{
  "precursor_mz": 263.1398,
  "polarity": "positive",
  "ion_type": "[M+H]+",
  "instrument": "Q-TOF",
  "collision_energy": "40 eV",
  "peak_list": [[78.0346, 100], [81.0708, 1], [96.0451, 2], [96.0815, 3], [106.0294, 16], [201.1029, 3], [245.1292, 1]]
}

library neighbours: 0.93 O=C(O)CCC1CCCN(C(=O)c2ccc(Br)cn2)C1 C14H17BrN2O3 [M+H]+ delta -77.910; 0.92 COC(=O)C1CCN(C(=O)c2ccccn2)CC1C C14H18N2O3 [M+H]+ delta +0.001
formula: C14H18N2O3
fragments: 201.1029 C12H13N2O+; 106.0294 C6H4NO+; 96.0815 C6H10N+; 78.0346 C5H4N+
groups: carboxylic acid, amide, pyridine
smiles: O=C(O)CC1CCCN(C(=O)c2ccccn2)CC1
